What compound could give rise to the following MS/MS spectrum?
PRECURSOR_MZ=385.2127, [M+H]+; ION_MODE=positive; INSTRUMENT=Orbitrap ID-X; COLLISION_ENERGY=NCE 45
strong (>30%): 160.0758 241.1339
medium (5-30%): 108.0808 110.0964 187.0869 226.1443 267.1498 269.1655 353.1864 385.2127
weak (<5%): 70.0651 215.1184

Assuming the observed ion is [M+H]+, M is 385.2127 - 1.0073 = 384.2054 Da.
31 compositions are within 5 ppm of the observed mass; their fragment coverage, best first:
C22H28N2O4 +1.3 ppm, 100%
C13H30FN6O4P +1.1 ppm, 73%
C12H26F2N8O4 +2.4 ppm, 73%
C14H30ClFN6O3 +0.6 ppm, 68%
C14H32N4O6S +3.0 ppm, 67%
Since C22H28N2O4 explains more fragment intensity than any rival, it was chosen (+1.3 ppm, RDBE 10).
Sub-formulas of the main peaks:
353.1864 C21H25N2O3+, loss of methanol (CH4O)
269.1655 C17H21N2O+, loss of C5H8O3
267.1498 C17H19N2O+, loss of C5H10O3
241.1339 C15H17N2O+, loss of C7H12O3
226.1443 C12H20NO3+, loss of C10H9NO
187.0869 C11H11N2O+, loss of C11H18O3
160.0758 C10H10NO+, loss of C12H19NO3
110.0964 C7H12N+, loss of C15H17NO4
108.0808 C7H10N+, loss of C15H19NO4
Pieces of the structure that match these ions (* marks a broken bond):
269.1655 *C1CC2N(CCC23C(=O)Nc2ccccc23)CC1CC
267.1498 *C1CC2N(CCC23C(=O)Nc2ccccc23)CC1CC
226.1443 *C1CC(C(=COC)C(=O)OC)C(CC)CN1*
187.0869 *C1N(*)CCC12C(=O)Nc1ccccc12
Identify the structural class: Indolizidines
Formula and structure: C22H28N2O4; CCC1CN2CCC3(C(=O)Nc4ccccc43)C2CC1C(=COC)C(=O)OC
Chiral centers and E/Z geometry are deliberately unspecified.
